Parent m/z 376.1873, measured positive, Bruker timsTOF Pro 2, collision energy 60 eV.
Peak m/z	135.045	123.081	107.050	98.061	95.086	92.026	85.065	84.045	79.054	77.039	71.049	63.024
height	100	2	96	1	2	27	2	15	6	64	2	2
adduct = [M+H]+
formula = C19H25N3O5
name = 2-[(3-methoxyphenyl)formamido]-N-[6-oxo-2-(oxolan-2-yl)piperidin-3-yl]acetamide
smiles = COc1cccc(C(=O)NCC(=O)NC2CCC(=O)NC2C2CCCO2)c1
